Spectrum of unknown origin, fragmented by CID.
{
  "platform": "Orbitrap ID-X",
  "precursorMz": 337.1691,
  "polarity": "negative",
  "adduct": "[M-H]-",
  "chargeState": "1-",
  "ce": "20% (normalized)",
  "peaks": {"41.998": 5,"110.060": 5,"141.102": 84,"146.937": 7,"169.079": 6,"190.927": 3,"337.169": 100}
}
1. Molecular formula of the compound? C16H26N4O2S
2. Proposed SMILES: CNC(=O)C1CCCN(C(=O)Nc2sc(C)nc2CC(C)C)C1
